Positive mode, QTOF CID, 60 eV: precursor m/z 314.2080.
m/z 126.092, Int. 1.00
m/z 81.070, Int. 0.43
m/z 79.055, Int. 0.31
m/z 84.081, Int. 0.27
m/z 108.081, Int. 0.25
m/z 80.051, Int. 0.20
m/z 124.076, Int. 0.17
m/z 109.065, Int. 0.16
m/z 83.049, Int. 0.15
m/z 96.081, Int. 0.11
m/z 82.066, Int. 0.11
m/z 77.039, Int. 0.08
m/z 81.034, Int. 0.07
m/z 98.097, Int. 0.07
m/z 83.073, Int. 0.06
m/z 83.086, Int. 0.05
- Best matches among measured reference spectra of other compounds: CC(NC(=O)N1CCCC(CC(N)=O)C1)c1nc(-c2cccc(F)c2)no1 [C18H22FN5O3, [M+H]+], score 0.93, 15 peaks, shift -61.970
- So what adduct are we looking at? [M+H]+
- State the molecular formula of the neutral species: C15H27N3O4
- Marker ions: 84.081 = tetrahydropyridinium (piperidine type)
- Substructures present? amide; methoxy; urea; piperidine
- Enter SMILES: COCC(NC(=O)N1CCCC(CC(N)=O)C1)C1CCCO1
